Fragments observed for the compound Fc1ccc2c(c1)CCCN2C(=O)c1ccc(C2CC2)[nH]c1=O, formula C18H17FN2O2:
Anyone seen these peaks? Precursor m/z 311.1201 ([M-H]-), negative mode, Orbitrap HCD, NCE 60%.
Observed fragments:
# m/z | intensidade % | atribuição
44.9978 | 5 | 
119.0500 | 4 | C8H7O-
146.0410 | 6 | C9H5FN-
148.0564 | 9 | C9H7FN-
150.0722 | 5 | C9H9FN-
183.0117 | 100 | 
184.0195 | 8 | 
197.0277 | 5 | 
